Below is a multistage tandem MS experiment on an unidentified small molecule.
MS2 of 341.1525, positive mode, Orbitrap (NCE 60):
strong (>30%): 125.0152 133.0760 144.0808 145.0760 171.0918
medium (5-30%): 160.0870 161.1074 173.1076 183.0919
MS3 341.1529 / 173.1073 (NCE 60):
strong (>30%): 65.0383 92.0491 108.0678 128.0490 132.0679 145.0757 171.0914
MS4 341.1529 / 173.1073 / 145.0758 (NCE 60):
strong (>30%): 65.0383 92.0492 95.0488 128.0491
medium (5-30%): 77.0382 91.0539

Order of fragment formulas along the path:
C19H22ClN4+, minus C8H9ClN2 gives C11H13N2+, minus C2H4 gives C9H9N2+
{"adduct": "[M+H]+", "formula": "C19H21ClN4", "name": "Liproxstatin-1", "smiles": "Clc1cccc(CN=C2Nc3ccccc3NC23CCNCC3)c1"}
